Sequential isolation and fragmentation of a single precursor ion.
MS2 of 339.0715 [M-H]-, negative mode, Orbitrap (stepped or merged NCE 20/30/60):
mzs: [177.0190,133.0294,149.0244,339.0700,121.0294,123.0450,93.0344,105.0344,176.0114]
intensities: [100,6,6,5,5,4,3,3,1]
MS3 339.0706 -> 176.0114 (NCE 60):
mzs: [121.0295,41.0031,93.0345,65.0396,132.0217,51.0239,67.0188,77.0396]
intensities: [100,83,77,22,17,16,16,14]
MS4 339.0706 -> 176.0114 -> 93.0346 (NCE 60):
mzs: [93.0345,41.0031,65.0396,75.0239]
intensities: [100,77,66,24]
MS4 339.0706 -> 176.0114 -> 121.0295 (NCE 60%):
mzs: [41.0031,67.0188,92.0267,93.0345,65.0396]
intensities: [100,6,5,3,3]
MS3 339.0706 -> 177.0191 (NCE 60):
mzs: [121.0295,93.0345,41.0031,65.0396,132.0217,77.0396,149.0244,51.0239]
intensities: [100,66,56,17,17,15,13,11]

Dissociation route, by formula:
C15H15O9- -(C6H11O5)-> C9H4O4-
C15H15O9- -(C6H10O5)-> C9H5O4-
formula	C15H16O9
class	Coumarin glycosides
smiles	O=c1ccc2ccc(O)c(OC3OC(CO)C(O)C(O)C3O)c2o1
name	Daphnetin-8-glucoside
